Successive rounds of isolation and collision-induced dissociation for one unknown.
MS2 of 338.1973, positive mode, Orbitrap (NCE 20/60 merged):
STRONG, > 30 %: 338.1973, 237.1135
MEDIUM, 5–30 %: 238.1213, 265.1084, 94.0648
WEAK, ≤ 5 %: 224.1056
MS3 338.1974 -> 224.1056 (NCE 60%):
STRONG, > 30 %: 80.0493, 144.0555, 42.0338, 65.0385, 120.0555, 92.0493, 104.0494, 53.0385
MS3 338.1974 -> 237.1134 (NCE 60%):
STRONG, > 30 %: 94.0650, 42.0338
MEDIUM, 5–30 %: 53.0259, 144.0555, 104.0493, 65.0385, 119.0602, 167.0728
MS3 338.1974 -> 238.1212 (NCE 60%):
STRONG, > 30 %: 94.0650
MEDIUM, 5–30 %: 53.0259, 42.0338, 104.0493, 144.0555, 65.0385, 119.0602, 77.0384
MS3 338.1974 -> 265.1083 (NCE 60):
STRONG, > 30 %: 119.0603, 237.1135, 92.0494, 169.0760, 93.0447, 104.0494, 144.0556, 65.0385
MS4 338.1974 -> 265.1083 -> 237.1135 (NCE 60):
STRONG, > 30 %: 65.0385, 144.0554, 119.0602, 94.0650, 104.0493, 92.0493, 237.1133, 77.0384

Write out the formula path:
C19H24N5O+ -(C6H12NO)-> C13H12N4+
C19H24N5O+ -(C5H11NO)-> C14H13N4+
C19H24N5O+ -(C5H10NO)-> C14H14N4+
C19H24N5O+ -(C4H11N)-> C15H13N4O+ -(CO)-> C14H13N4+
Q: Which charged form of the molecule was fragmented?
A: [M+H]+
Q: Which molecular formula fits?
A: C19H23N5O
Q: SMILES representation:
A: n1c(C)c(CC(=O)NCCCC)c(C)n2nc(-c3ccccc3)nc12
Q: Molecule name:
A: N-BUTYL-2-{5,7-DIMETHYL-2-PHENYL-[1,2,4]TRIAZOLO[1,5-A]PYRIMIDIN-6-YL}ACETAMIDE
